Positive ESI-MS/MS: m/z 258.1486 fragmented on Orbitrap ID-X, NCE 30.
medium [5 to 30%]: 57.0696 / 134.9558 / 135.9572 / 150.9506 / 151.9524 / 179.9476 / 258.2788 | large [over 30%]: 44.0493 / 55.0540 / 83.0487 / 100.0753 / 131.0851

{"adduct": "[M+H-H2O]+", "neutral_mass": "275.1521", "candidate_formulas": "C14H23F2NS (-0.1 ppm), C16H21NO3 (-0.9 ppm), C10H22N5O2P (+2.8 ppm), C11H21F4NO2 (+3.8 ppm); 7 CHNOPSFCl formulas within 5 ppm", "formula": "C16H21NO3", "precursor_ion": "C16H20NO2+", "smiles": "CC(NC(=O)C1CCc2ccccc2C1)C(C)C(=O)O"}
